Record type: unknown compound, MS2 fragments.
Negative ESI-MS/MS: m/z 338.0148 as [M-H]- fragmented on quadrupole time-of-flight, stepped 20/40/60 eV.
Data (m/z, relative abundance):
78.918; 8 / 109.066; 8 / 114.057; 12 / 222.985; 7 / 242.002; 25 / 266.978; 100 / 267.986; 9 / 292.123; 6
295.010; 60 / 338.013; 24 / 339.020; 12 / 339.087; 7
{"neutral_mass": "339.0219", "precursor_ion": "C13H13BrN3O3-", "fragments": "295.010 C12H12BrN2O2-, 267.986 C10H9BrN2O2-, 266.978 C10H8BrN2O2-, 114.057 C5H8NO2-, 78.918 Br-", "neutral_losses": "CHNO (isocyanic acid) to 295.010", "formula": "C13H14BrN3O3", "smiles": "Cc1cc(Br)ccc1NC(=O)CN1CCC(=O)NC1=O"}
